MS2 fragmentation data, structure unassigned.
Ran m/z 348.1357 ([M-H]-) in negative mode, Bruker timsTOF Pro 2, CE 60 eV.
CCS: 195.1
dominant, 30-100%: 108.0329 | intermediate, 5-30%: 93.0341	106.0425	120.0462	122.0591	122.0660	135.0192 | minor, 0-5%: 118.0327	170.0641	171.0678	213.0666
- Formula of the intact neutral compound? C20H19N3O3
- Which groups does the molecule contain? phenol, urea, benzene ring, pyridine
- Structure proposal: O=C(NCc1cccc(O)c1)Nc1ccc(OCc2ccccc2)nc1
